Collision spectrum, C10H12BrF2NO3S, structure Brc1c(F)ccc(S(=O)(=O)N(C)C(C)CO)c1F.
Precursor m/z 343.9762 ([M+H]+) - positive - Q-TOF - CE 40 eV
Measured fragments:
112.0136 = 18 | 178.9318 = 3 | 190.9310 = 100 | 206.9258 = 66 | 218.9373 = 61 | 254.8927 = 97
CCS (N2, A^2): 155.2
